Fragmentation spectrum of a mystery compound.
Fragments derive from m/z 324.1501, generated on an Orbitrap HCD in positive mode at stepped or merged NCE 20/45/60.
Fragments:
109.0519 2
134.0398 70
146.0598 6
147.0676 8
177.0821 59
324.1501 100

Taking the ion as [M+H]+, the neutral mass is 324.1501 - 1.0073 = 323.1428 Da.
Searched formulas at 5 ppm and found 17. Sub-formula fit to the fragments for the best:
C9H16F3N9O -0.5 ppm, 48%
C19H18FN3O -1.8 ppm, 100%
C12H15F2N9 +3.0 ppm, 89%
The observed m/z 147.0676 matches C9H9NO+, which is contained in C19H18FN3O and absent from C12H15F2N9.
Final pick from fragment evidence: C19H18FN3O, at -1.8 ppm, RDBE 12.
The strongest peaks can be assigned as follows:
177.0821 C10H10FN2+, loss of C9H9NO
147.0676 C9H9NO+, loss of C10H10FN2
146.0598 C9H8NO+, loss of C10H11FN2
134.0398 C8H5FN+, loss of C11H14N2O
Pretty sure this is N#Cc1ccc(CN2CC3CC(C2)c2cccc(=O)n2C3)c(F)c1 - formula checks out as C19H18FN3O.
